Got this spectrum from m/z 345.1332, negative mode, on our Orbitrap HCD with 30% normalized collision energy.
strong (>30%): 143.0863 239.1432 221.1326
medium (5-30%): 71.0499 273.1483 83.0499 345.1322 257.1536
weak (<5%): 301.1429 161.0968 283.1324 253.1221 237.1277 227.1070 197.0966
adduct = [M-H]-
formula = C19H22O6
precursor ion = C19H21O6-
class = Terpene lactones
smiles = C=C1CC23CC1(O)CCC2C1=CC2OC(=O)C(C)(C2O)C1C3C(=O)O
name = Gibberellic Acid 3-Isolactone
